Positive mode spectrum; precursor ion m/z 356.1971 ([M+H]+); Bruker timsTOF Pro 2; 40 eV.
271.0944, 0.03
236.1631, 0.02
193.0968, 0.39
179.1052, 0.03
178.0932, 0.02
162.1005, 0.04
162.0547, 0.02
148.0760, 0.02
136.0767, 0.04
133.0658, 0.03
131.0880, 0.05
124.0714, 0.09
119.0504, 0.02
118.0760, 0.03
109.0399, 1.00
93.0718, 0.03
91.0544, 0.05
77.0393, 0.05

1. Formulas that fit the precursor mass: C20H25N3O3 (+0.7 ppm), C13H25N9OS (-1.3 ppm), C14H27F2N3O5 (-5.8 ppm), C18H22FN7 (-6.3 ppm), C18H24F3N3O (+7.5 ppm); 43 CHNOPSFCl formulas within 10 ppm
2. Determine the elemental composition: C20H25N3O3
3. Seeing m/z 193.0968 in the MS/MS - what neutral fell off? C10H13NO
4. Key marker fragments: 77.0393 = phenyl
5. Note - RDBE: 10
6. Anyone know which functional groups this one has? amide; benzene ring; pyrrolidine; pyrazole
7. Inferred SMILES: Cc1c(C(=O)N2CCC(Oc3ccccc3)C2)cnn1C1CCOCC1
